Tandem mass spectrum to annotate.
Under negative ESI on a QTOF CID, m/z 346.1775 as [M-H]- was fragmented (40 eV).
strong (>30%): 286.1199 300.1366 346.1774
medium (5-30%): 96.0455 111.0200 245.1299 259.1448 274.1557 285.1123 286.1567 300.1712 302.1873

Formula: C18H25N3O4
Smiles: COc1ccccc1N1CCC(NC(=O)C2CCC(C(=O)O)N2)CC1
